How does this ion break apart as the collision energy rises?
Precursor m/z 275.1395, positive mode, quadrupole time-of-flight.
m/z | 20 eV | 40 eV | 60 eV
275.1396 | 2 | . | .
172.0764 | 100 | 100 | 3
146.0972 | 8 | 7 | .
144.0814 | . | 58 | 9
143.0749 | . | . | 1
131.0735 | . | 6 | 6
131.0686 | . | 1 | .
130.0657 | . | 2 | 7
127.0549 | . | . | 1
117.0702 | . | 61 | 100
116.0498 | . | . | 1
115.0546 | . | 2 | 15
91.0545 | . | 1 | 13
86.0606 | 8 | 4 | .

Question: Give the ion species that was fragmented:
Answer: [M+H]+
Question: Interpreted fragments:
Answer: 172.0764 C11H10NO+, 144.0814 C10H10N+, 115.0546 C9H7+
Question: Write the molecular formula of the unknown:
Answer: C15H18N2O3
Question: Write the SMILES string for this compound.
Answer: Cc1ccc2[nH]c(C(=O)NCCCC(=O)O)cc2c1C
